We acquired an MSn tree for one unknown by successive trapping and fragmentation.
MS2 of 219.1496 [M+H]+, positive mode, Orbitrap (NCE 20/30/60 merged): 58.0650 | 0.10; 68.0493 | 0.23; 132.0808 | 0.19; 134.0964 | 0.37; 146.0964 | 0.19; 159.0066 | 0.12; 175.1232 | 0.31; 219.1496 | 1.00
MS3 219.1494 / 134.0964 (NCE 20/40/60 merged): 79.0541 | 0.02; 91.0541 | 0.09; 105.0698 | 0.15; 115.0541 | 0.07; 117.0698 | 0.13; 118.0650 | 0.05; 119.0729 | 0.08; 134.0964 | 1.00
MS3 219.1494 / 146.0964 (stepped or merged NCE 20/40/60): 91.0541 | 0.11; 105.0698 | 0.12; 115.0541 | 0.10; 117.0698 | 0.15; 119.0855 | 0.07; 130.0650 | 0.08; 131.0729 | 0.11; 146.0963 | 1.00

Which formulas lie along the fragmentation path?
C13H19N2O+, minus C4H7NO gives C9H12N+
C13H19N2O+, minus C3H7NO gives C10H12N+
1. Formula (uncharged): C13H18N2O
2. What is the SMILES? OC1CNCC1N1CCc2ccccc2C1
